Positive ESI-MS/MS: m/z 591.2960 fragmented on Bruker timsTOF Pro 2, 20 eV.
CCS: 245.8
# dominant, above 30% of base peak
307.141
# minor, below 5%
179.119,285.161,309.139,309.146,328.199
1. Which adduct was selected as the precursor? [2M+Na]+
2. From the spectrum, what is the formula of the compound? C17H20N2O2
3. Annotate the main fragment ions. 307.141 C17H20N2NaO2+
4. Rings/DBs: 9
5. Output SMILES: O=C(NC1C2CCC(C2)C1CO)c1c[nH]c2ccccc12
